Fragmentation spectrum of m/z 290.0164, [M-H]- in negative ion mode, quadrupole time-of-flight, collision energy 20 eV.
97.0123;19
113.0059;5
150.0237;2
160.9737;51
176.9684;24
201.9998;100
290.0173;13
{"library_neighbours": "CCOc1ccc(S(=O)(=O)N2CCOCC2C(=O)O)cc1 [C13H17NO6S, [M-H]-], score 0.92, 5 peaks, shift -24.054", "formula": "C10H13NO5S2", "precursor_ion": "C10H12NO5S2-", "smiles": "Cc1ccc(S(=O)(=O)N2CCOCC2C(=O)O)s1"}
